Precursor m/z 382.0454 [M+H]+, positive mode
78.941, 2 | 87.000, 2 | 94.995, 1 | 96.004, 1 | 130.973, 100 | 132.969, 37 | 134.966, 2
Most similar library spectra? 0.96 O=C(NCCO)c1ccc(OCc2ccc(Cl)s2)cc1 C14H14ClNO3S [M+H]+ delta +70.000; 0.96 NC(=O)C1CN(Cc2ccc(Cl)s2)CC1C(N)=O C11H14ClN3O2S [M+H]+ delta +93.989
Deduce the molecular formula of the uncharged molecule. C16H16ClN3O2S2
Substance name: 4-({4-[(5-chlorothiophen-2-yl)methyl]piperazin-1-yl}sulfonyl)benzonitrile
What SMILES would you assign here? N#Cc1ccc(S(=O)(=O)N2CCN(Cc3ccc(Cl)s3)CC2)cc1
Instrument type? Bruker timsTOF Pro 2
Energy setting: 20/40/60 eV combined
CCS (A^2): 190.9
